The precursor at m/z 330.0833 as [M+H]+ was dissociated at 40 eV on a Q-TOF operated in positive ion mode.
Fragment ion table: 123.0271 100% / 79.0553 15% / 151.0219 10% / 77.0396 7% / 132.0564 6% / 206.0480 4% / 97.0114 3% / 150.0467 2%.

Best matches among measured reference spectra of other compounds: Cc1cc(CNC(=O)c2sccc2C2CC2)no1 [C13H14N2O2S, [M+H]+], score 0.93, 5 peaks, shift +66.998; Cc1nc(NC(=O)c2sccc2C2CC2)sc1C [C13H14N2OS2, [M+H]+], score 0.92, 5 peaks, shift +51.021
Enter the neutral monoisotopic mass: 329.0747
Possible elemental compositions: C20H9F2N3 (-1.3 ppm), C9H17ClF5N3S (+2.5 ppm), C9H20ClN5O2S2 (+4.0 ppm), C15H12FN5OS (+4.1 ppm); 71 CHNOPSFCl formulas within 10 ppm
Based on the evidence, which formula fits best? C15H12FN5OS
Parent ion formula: C15H13FN5OS+
Top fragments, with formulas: 206.0480 C8H5FN5O+, 151.0219 C8H7OS+
double_bond_equivalents: 12
Name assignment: 3-cyclopropyl-N-[2-fluoro-5-(1H-1,2,3,4-tetrazol-1-yl)phenyl]thiophene-2-carboxamide
2D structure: C(=O)(Nc1cc(-n2cnnn2)ccc1F)c1sccc1C1CC1
